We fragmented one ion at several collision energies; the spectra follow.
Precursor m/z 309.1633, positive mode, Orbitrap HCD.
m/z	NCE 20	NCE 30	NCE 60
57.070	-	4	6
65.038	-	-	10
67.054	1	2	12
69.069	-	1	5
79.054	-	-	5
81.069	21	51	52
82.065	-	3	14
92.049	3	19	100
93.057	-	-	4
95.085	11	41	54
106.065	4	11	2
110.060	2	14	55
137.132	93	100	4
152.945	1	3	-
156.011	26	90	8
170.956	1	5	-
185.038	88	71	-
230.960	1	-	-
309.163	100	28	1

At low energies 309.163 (C16H25N2O2S+) dominates the spectrum; 92.049 (C6H6N+) does so at high energies.
Adduct: [M+H]+
Formula: C16H24N2O2S
Class: Benzenoids > Benzene and substituted derivatives > Benzenesulfonamides
Smiles: CC1(C)CC2CC(C)(CN2S(=O)(=O)c2cccc(N)c2)C1
